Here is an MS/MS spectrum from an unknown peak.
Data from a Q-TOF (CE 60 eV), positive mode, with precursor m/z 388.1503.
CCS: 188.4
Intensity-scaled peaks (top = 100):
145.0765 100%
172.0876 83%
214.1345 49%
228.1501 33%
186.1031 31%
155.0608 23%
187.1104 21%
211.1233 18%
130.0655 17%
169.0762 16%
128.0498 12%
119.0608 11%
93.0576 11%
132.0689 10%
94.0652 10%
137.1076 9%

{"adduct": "[M+H]+", "formula": "C20H22FN3O2S", "name": "N-(3-tert-butyl-4-methyl-1-phenyl-1H-pyrazol-5-yl)-3-fluorobenzene-1-sulfonamide", "smiles": "Cc1c(C(C)(C)C)nn(-c2ccccc2)c1NS(=O)(=O)c1cccc(F)c1"}
